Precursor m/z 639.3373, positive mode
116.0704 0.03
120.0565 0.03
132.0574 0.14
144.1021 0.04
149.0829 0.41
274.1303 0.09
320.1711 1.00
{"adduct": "[2M+H]+", "formula": "C15H21N5O3", "smiles": "c1cccc2nnc(CNC(=O)C(NC(=O)OCC)C(C)C)n12", "instrument": "Bruker timsTOF Pro 2", "collision_energy": "stepped 20/40/60 eV", "ccs": "240.9"}
